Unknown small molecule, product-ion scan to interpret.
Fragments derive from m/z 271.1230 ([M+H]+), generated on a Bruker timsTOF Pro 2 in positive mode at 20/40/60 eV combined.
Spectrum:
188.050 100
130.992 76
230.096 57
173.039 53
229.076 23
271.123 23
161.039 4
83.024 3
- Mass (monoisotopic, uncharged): 270.1150
- Give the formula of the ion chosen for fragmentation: C11H19N4O2S+
- What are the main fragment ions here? 230.096 C9H16N3O2S+; 188.050 C6H10N3O2S+; 130.992 C3H3N2O2S+
- Identify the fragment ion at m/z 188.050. C6H10N3O2S+
- If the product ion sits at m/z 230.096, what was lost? C2H3N
- Best-fit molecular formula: C11H18N4O2S
- Hydrogen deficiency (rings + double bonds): 5
- Substructures: nitrile; sulfonamide; pyrazole
- Compound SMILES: CCN(CCC#N)S(=O)(=O)c1cnn(C(C)C)c1
- Putative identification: N-(2-cyanoethyl)-N-ethyl-1-(propan-2-yl)-1H-pyrazole-4-sulfonamide
